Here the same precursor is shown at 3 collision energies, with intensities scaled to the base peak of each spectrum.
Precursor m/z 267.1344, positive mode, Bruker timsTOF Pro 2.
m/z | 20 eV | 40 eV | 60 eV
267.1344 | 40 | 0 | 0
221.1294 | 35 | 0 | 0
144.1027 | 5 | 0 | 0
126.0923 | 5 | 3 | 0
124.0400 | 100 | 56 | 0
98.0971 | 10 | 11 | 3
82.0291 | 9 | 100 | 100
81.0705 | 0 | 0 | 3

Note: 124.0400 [C6H6NO2+] is the top peak at low CE, replaced by 82.0291 [C4H4NO+] once the energy is high.
1. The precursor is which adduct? [M+H]+
2. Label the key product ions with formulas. 221.1294 C12H17N2O2+, 124.0400 C6H6NO2+, 98.0971 C6H12N+, 82.0291 C4H4NO+
3. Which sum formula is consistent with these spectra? C13H18N2O4
4. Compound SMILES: Cc1noc(C)c1C(=O)N1CC(C)C(C)(C(=O)O)C1
5. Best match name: rac-(3R,4R)-1-(3,5-dimethyl-1,2-oxazole-4-carbonyl)-3,4-dimethylpyrrolidine-3-carboxylic acid
